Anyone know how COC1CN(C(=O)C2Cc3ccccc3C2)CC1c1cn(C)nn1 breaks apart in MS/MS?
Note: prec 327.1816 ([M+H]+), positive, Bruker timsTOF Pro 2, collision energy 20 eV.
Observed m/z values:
S, > 30 % at m/z 327.1816 [C18H23N4O2+]; 183.1246 [C8H15N4O+].
M, 5–30 % at m/z 309.1710 [C18H21N4O+]; 126.0919 [C7H12NO+]; 117.0705 [C9H9+].
W, ≤ 5 % at m/z 124.0761 [C7H10NO+]; 123.0922; 108.0686 [C6H8N2+].
Ion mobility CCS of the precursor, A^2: 177.9
